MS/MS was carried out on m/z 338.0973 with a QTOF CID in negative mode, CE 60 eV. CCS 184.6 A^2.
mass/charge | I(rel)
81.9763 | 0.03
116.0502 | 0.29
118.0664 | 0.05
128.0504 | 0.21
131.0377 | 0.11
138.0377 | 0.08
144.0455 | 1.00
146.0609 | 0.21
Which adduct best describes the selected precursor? [M-H]-
Write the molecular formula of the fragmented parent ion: C18H16N3O2S-
What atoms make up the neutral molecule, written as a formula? C18H17N3O2S
Name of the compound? N-(3-cyano-4-ethyl-5-methylthiophen-2-yl)-2-oxo-1,2,3,4-tetrahydroquinoline-4-carboxamide
Write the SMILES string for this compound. Cc1sc(NC(=O)C2CC(=O)Nc3ccccc32)c(C#N)c1CC
